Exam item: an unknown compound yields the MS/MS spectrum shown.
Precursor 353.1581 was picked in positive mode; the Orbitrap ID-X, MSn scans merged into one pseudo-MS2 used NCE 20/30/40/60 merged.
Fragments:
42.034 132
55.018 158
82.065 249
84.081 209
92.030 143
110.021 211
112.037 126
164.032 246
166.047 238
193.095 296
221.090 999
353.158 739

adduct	[M+H]+
precursor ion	C17H20F3N4O+
fragments	221.090 C9H12F3N2O+, 193.095 C8H12F3N2+, 82.065 C5H8N+
formula	C17H19F3N4O
smiles	Cc1nc2ccccc2n1C1CN(C2CCN(CC(F)(F)F)C2=O)C1
